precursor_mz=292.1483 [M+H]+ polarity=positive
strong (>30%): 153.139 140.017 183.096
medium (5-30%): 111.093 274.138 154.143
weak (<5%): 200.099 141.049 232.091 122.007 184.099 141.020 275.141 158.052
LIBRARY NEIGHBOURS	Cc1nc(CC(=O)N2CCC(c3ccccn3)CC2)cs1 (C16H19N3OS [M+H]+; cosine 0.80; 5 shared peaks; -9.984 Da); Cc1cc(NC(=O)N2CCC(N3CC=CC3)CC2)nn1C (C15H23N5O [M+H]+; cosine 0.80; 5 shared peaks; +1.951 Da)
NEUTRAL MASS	291.1405
CANDIDATE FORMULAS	C15H21N3OS (+1.7 ppm), C8H18FN9S (+7.0 ppm), C15H18FN3O2 (+9.3 ppm); 22 CHNOPSFCl formulas within 10 ppm
FORMULA	C15H21N3OS
FRAGMENTS	183.096 C9H15N2S+, 153.139 C9H17N2+, 140.017 C6H6NOS+
RDBE	7
SMILES	CC(C)c1cnc(S(=O)Cc2ccccn2)n1C(C)C
INSTRUMENT	Bruker timsTOF Pro 2
COLLISION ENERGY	20 eV
CCS	166.8
